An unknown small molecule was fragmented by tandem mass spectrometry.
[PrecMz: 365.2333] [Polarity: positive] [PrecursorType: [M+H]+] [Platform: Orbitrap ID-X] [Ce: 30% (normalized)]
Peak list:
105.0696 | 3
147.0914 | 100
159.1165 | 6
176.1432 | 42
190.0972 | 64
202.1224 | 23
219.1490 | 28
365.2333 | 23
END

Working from [M+H]+: M = 365.2333 - 1.0073 = 364.2260 Da.
Candidates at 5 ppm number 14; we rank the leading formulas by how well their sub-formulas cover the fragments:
C22H28N4O -0.8 ppm, 100%
C19H29FN4O2 -3.9 ppm, 100%
C15H25FN10 +3.4 ppm, 57%
C9H27F3N10O2 -2.8 ppm, 49%
C14H30ClFN8 -1.6 ppm, 43%
Candidate C22H28N4O preferred (-0.8 ppm, RDBE 11); candidates such as C19H29FN4O2 achieve the same coverage only with more heteroatom kinds.
The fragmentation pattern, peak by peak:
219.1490 C13H19N2O+, loss of C9H10N2
202.1224 C13H16NO+, loss of C9H13N3
190.0972 C10H12N3O+, loss of C12H17N
176.1432 C12H18N+, loss of C10H11N3O
159.1165 C12H15+, loss of C10H14N4O
147.0914 C9H11N2+, loss of C13H18N2O
Taken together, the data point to Cc1ccc(CC2CCCN2C(=O)NC2CCCc3nc(C)ncc32)cc1 (C22H28N4O).
No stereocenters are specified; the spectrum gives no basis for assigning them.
